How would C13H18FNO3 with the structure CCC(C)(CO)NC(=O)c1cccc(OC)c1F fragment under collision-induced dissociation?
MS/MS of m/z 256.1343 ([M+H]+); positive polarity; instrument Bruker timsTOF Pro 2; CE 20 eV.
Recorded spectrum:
#1 127.056,9%
#2 153.035,15%
#3 170.062,100%
#4 256.134,3%
Ion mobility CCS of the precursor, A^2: 155.8
